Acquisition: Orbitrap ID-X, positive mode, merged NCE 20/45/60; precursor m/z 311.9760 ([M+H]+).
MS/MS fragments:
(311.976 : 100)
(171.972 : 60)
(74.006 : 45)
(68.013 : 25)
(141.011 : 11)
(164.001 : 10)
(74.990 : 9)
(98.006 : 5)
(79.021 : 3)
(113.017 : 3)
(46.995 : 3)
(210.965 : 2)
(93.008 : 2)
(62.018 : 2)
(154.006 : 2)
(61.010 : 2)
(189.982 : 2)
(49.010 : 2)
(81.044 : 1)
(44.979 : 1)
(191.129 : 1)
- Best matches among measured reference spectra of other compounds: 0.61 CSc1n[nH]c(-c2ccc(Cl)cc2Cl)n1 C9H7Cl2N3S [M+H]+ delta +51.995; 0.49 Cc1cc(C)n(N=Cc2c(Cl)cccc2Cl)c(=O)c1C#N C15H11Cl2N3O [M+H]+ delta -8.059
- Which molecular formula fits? C12H7Cl2N3OS
- MS2 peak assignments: 141.011 C5H5N2OS+
- Loss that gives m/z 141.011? C7H3Cl2N
- SMILES: CSc1nc(-c2ccc(Cl)cc2Cl)[nH]c(=O)c1C#N
- State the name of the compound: 2-(2,4-dichlorophenyl)-4-hydroxy-6-(methylsulfanyl)-5-pyrimidinecarbonitrile
